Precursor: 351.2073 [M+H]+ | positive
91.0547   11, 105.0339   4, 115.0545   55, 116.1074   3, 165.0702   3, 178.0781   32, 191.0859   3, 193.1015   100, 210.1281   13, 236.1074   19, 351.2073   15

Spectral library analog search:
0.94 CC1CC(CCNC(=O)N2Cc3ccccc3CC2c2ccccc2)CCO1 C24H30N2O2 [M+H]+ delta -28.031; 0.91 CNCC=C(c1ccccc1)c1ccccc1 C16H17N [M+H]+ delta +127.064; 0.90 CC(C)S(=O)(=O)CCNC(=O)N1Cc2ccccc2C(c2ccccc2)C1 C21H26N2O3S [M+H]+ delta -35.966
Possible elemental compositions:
C9H25F3N8O3 (-0.4 ppm), C16H32Cl2N4 (-1.1 ppm), C22H26N2O2 (+1.7 ppm), C21H31ClO2 (-3.5 ppm), C14H27FN4O5 (+9.9 ppm); 35 CHNOPSFCl formulas within 10 ppm
Determine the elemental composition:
C22H26N2O2
What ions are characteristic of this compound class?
91.0547 = benzyl/tropylium
Structure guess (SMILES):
O=C(NCCC1CCOC1)N1Cc2ccccc2CC1c1ccccc1
Which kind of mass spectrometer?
Bruker timsTOF Pro 2
Which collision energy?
20/40/60 eV combined
CCS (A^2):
183.3
